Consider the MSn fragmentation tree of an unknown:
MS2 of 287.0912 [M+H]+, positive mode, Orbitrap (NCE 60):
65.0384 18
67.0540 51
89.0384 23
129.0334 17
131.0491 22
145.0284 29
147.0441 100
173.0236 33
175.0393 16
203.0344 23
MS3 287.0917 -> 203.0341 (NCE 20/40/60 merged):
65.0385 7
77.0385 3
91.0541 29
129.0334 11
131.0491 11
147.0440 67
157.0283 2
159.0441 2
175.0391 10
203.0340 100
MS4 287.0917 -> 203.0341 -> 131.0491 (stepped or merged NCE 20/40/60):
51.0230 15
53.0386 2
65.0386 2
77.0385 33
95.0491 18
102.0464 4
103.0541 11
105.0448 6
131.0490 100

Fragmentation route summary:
C16H15O5+ -(C5H8O)-> C11H7O4+
Which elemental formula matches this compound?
C16H14O5
npclassifier:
Shikimates and Phenylpropanoids; Coumarins; Furocoumarins
Identify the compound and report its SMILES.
CC1(C)OC1COc1c2occc2cc2ccc(=O)oc12
Record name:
Heraclenin
Known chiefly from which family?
Apiaceae
